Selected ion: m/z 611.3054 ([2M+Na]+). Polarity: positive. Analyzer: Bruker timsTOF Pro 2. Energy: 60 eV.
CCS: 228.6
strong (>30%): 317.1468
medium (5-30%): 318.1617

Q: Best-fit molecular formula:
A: C15H22N2O4
